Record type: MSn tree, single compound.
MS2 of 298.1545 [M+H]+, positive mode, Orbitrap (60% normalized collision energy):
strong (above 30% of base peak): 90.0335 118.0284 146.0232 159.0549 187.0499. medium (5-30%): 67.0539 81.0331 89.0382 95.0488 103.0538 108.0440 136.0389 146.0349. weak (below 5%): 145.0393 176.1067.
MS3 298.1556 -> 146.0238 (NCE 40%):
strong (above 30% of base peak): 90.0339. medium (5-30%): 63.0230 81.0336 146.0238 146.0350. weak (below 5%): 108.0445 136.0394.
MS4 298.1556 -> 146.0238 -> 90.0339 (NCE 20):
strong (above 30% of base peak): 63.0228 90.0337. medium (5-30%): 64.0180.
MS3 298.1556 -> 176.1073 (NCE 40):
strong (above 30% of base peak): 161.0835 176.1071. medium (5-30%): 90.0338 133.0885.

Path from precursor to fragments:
C17H20N3O2+ -(C6H6N2O)-> C11H14NO+
So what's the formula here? C17H19N3O2. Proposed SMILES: C1C(C2CC2)CCN1C(=O)c1ccc(-c2nnc(C)o2)cc1.
